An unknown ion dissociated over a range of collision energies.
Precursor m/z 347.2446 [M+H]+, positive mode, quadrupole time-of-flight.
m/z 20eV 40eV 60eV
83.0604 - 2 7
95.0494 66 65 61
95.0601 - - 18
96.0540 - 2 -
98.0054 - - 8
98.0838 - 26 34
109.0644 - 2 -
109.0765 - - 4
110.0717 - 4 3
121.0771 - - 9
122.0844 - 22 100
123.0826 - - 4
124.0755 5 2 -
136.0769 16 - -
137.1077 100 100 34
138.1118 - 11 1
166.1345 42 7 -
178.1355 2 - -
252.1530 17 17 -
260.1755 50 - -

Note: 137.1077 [C8H13N2+] is the top peak at low CE, replaced by 122.0844 [C7H10N2+] once the energy is high.
- Molecular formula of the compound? C19H30N4O2
- Putative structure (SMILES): C(NCc1c[nH]nc1C(C)(C)C)C(c1ccc(C)o1)N1CCOCC1
